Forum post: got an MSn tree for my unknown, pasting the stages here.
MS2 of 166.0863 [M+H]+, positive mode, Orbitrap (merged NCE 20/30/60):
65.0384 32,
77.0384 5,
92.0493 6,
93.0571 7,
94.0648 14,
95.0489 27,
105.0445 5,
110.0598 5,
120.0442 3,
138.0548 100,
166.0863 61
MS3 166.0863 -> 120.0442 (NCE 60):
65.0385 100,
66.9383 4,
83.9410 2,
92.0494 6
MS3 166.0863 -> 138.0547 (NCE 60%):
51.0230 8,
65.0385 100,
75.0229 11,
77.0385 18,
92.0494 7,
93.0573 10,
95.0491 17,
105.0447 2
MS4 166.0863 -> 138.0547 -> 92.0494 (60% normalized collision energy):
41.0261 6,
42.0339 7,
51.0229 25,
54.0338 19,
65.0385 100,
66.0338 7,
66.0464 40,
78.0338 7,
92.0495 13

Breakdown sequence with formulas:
C9H12NO2+ -(C2H6O)-> C7H6NO+
C9H12NO2+ -(C2H4)-> C7H8NO2+ -(CH2O2)-> C6H6N+
Formula: C9H11NO2
Class: Benzoic acids and derivatives
Smiles: CCOC(=O)c1cccc(N)c1
Name: Ethyl 3-aminobenzoate
